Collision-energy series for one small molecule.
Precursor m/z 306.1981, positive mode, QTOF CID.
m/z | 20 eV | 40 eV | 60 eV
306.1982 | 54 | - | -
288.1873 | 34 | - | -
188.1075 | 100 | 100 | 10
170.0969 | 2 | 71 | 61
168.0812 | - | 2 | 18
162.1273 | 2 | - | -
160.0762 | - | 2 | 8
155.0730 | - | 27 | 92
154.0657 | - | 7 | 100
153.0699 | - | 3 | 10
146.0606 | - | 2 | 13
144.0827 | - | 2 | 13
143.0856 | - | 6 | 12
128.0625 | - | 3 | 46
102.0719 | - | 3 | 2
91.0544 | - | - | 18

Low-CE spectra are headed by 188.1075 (C12H14NO+); high-CE spectra are headed by 154.0657 (C11H8N+).
1. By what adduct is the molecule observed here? [M+H]+
2. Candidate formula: C17H24FN3O
3. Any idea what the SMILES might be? Cc1ccc(N2CCCC2)c(C(=O)NCC2CC(F)CN2)c1
